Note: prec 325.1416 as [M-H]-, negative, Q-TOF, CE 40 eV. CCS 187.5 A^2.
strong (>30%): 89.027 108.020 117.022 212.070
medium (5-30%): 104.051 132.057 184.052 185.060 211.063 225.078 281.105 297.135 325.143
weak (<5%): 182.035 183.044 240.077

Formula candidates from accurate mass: C16H18N6O2 (-0.8 ppm), C14H23N4O3P (-5.8 ppm), C10H23ClN6O4 (+6.0 ppm); 44 CHNOPSFCl formulas within 10 ppm. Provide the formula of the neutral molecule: C16H18N6O2. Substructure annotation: amide; benzene ring; pyrazole. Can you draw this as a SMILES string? C(C1CCCO1)n1cc(NC(=O)c2ccc3c(c2)nnn3C)cn1.
